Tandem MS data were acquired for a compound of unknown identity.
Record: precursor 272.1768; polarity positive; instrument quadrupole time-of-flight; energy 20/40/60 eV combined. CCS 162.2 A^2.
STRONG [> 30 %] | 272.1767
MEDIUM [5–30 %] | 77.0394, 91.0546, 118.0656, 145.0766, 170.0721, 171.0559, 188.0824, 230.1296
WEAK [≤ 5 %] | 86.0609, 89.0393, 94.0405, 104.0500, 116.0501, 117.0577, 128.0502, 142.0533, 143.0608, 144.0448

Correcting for [M+H]+, the parent compound comes out at 272.1768 - 1.0073 = 271.1695 Da.
Tolerance 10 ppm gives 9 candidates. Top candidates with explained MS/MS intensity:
C14H26NO2P -2.2 ppm, 12%
C8H23ClFN7 +2.9 ppm, 44%
C16H21N3O +3.9 ppm, 92%
C9H18FN9 +9.6 ppm, 22%
With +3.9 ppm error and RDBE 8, C16H21N3O fits the fragments better than the alternatives.
Annotated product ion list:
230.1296 C13H16N3O+, loss of propene (C3H6)
188.0824 C10H10N3O+, loss of C6H12
171.0559 C10H7N2O+, loss of C6H15N
145.0766 C9H9N2+, loss of C7H13NO
77.0394 C6H5+, loss of C10H17N3O; phenyl
Which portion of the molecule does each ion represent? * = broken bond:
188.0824 *N(*)C(=O)c1ccnn1-c1ccccc1
171.0559 *C(=O)c1ccnn1-c1ccccc1
145.0766 *c1ccnn1-c1ccccc1
77.0394 *c1ccccc1
What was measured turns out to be CC(C)N(C(=O)c1ccnn1-c1ccccc1)C(C)C, i.e. C16H21N3O.
